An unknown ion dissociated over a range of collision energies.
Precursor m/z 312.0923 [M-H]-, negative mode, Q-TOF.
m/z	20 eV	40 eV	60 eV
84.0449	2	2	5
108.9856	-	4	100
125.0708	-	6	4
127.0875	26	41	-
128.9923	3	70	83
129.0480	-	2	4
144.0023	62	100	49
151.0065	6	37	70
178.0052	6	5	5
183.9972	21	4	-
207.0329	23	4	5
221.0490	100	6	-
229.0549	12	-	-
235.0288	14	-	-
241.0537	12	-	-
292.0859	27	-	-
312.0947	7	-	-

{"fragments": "292.0859 C14H15ClN3O2-; 235.0288 C11H8ClN2O2-; 229.0549 C10H11ClFN2O-; 221.0490 C11H10ClN2O-; 207.0329 C10H8ClN2O-; 183.9972 C8H4ClFNO-; 144.0023 C6H4ClFN-; 128.9923 C6H3ClF-", "formula": "C14H17ClFN3O2", "smiles": "CN(CC(=O)NC1CC1)C(=O)CNc1ccc(Cl)cc1F"}
